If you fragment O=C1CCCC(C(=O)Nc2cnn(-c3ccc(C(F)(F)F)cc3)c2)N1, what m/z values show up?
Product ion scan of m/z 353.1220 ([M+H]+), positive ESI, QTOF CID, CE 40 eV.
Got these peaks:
70.0661 : 5 / 98.0609 : 100 / 159.0802 : 3 / 172.0369 : 4 /
174.0530 : 10 / 181.0576 : 7 / 184.0374 : 3 / 201.0642 : 19 /
211.0483 : 9 / 228.0752 : 77
Ion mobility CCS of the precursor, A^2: 191.1
